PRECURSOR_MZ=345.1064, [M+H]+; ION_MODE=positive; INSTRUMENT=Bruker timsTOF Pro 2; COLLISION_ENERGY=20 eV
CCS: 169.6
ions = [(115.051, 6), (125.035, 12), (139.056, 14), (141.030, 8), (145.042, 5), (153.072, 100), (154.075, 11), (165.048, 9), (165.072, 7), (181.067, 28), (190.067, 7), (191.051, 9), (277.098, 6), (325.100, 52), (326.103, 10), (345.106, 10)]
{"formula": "C15H15F3N2O4", "smiles": "COc1cccc(CCC(=O)Nc2c(OC(F)F)noc2C)c1F"}
